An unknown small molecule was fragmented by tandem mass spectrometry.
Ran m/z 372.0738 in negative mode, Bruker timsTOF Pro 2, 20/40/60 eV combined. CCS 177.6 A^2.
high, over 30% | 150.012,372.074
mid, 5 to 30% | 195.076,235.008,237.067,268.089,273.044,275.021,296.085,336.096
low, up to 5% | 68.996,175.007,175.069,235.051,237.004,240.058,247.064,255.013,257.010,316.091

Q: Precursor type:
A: [M-H]-
Q: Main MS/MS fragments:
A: 336.096 C16H13F3N3O2-, 296.085 C16H11FN3O2-, 237.067 C14H9N2O2-
Q: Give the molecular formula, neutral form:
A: C16H15ClF3N3O2
Q: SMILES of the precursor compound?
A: O=C(NCC(F)(F)F)C1CCCN1C(=O)c1[nH]c2ccccc2c1Cl
Q: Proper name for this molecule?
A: 1-(3-chloro-1H-indole-2-carbonyl)-N-(2,2,2-trifluoroethyl)pyrrolidine-2-carboxamide
